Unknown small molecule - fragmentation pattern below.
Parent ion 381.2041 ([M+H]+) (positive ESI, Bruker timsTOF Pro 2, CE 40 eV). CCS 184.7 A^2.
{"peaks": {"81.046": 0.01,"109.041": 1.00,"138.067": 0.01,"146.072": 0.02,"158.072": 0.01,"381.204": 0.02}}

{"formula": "C20H24N6O2", "smiles": "Cn1cnc(C(=O)N2CCC(C3OCCC3Nc3ccc(C#N)cn3)CC2)c1"}
